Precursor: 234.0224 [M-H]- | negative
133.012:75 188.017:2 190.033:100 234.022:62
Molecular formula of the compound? C11H9NO3S. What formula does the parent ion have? C11H8NO3S-. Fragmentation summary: 190.033 C10H8NOS-; 133.012 C8H5S-. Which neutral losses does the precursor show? CO2 (carbon dioxide) to 190.033. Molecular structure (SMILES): O=C(O)CNC(=O)c1ccc2sccc2c1. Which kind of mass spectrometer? Orbitrap ID-X. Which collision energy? NCE 20%.
